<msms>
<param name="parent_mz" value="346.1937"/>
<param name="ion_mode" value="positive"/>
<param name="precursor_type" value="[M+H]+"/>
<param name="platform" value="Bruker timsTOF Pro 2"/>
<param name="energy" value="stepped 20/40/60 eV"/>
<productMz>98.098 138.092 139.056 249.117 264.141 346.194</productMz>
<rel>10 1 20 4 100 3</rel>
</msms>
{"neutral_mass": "345.1853", "formula": "C19H24FN3O2", "rdbe": "9", "smiles": "COc1ccc(CC(=O)N2CCCCC2Cn2cc(C)cn2)cc1F"}
